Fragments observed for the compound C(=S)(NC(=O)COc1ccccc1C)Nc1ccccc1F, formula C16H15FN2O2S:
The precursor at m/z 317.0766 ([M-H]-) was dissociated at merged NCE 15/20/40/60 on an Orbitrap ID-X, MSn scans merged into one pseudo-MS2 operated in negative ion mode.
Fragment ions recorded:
m/z (Th)	41.0144	44.9980	106.0662	107.0502	115.0302	135.0364	164.0712	209.0185	317.0755
rel_int	3	5	100	24	3	29	37	6	2
label	-	-	C7H8N-	C7H7O-	-	-	C9H10NO2-	C9H6FN2OS-	C16H14FN2O2S-
